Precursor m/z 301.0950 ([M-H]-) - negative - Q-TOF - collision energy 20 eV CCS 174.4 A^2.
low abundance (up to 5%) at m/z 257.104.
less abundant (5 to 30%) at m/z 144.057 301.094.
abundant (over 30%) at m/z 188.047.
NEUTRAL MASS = 302.1015
PRECURSOR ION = C14H13N4O4-
FRAGMENTS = 144.057 C8H6N3-
FORMULA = C14H14N4O4
RDBE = 10
GROUPS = carboxylic acid; amide; benzene ring; morpholine
SMILES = O=C(O)C1COCCN1C(=O)c1ccc(-n2cncn2)cc1
